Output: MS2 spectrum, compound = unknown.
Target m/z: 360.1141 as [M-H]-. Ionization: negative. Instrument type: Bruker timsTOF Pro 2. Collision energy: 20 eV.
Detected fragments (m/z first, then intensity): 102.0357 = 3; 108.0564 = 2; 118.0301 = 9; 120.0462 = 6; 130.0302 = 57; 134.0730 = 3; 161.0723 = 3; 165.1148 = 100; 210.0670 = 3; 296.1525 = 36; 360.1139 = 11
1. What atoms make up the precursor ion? C16H18N5O3S-
2. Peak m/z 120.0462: C7H6NO-
3. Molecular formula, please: C16H19N5O3S
4. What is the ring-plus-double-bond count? 10
5. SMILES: CN1CCN(S(=O)(=O)Cc2noc3ccccc23)CC1c1ncc[nH]1
